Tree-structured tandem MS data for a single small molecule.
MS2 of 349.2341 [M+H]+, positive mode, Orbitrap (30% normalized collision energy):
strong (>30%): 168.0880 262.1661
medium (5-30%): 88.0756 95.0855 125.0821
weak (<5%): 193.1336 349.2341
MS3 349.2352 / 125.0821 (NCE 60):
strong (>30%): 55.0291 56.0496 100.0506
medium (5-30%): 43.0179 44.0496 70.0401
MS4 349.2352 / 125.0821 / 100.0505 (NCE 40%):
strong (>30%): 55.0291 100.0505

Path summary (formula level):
C17H29N6O2+, minus C12H20N2O2 gives C5H9N4+
Q: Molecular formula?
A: C17H28N6O2
Q: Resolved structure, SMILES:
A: O=C(NCC1(N2CCOCC2)CCCCC1)N1CCn2cnnc2C1
